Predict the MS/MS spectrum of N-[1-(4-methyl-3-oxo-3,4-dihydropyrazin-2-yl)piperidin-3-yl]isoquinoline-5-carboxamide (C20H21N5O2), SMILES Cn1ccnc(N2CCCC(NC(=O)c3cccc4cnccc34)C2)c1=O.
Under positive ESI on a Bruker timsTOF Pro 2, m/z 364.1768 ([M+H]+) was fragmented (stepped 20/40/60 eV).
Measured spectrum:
101.038[0.04] | 111.055[0.04] | 126.066[0.04] | 128.050[0.42] | 138.067[0.20] | 156.045[0.73] | 164.082[0.22] | 173.072[0.04] | 192.113[0.47] | 210.124[0.04] | 239.118[0.13] | 364.177[1.00]
Collision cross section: 191.6
